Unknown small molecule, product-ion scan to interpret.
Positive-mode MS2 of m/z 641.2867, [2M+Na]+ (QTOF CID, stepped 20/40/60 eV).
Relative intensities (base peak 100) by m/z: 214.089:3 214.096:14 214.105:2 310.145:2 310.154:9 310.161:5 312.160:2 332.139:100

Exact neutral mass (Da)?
309.1477
Formula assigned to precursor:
C36H38N6NaO4+
Q: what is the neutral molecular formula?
C18H19N3O2
Compute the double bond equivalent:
11
Functional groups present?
amide, benzene ring, pyrrolidine, furan, pyrazole
SMILES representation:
c1(C2CCCN2C(=O)c2n[nH]c3ccccc23)ccc(CC)o1
So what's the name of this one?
3-[2-(5-ethylfuran-2-yl)pyrrolidine-1-carbonyl]-1H-indazole
